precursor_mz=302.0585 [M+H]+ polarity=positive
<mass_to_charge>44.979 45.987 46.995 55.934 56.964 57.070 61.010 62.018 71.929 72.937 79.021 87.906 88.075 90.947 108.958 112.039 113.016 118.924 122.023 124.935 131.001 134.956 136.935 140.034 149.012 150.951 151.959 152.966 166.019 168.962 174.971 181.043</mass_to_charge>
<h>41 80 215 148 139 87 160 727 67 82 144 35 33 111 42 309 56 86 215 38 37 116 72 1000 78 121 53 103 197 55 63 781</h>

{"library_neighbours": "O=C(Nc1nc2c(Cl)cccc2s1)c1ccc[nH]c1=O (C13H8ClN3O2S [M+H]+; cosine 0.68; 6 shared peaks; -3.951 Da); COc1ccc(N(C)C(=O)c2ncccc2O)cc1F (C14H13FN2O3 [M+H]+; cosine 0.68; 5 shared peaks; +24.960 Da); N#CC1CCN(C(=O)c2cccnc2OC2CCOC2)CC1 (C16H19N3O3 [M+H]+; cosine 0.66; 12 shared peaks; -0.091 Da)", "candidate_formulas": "C11H9F2N3O5 (+0.7 ppm), C14H11N3O3S (-3.0 ppm), C7H13F5NO4P (+3.3 ppm); 25 CHNOPSFCl formulas within 5 ppm", "formula": "C14H11N3O3S", "precursor_ion": "C14H12N3O3S+", "instrument": "Orbitrap ID-X", "collision_energy": "NCE 60%"}
